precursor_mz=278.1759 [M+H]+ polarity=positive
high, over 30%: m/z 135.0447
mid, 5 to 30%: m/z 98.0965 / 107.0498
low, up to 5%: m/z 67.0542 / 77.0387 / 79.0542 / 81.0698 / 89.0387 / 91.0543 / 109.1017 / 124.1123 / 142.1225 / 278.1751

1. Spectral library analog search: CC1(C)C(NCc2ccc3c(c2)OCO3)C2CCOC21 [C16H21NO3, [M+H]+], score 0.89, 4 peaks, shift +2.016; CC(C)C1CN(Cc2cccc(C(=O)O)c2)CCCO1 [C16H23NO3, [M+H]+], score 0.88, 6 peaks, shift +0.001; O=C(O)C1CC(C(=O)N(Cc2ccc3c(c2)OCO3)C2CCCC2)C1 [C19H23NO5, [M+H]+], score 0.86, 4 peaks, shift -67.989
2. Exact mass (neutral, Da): 277.1678
3. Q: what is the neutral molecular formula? C16H23NO3
4. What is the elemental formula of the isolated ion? C16H24NO3+
5. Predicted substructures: carboxylic acid, alcohol, tertiary amine, benzene ring, piperidine
6. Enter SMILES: CC1CCCN(Cc2cccc(C(=O)O)c2)C1CCO
7. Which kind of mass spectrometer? Bruker timsTOF Pro 2
8. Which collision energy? 40 eV
9. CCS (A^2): 164.6
